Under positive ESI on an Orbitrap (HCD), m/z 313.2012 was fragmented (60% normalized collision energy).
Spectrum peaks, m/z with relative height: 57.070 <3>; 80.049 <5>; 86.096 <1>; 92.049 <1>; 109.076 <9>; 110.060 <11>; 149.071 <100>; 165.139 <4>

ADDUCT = [M+H]+
FORMULA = C18H24N4O
GROUPS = urea; pyridine
SMILES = Cc1cc(NC(=O)N(Cc2ccccn2)CC(C)C)cc(C)n1
